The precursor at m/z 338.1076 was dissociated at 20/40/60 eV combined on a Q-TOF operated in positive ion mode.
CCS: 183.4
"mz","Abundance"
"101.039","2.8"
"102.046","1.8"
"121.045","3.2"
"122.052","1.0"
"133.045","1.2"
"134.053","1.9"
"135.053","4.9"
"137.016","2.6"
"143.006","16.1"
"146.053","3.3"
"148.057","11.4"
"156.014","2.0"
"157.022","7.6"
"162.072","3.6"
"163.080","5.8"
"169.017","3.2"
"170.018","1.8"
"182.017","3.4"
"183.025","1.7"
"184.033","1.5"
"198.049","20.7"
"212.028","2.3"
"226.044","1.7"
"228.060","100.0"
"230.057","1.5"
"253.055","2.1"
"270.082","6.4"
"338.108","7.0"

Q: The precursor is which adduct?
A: [M+H]+
Q: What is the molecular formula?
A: C16H17ClFN3O2
Q: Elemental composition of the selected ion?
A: C16H18ClFN3O2+
Q: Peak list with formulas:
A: 228.060 C11H12ClFNO+; 198.049 C10H10ClFN+; 143.006 C7H5ClF+
Q: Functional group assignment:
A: tertiary amine; benzene ring; morpholine; aryl fluoride; aryl chloride
Q: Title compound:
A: 2-(3-chloro-4-fluorophenyl)-4-[(5-cyclopropyl-1,2,4-oxadiazol-3-yl)methyl]morpholine
Q: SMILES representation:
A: Fc1ccc(C2CN(Cc3noc(C4CC4)n3)CCO2)cc1Cl
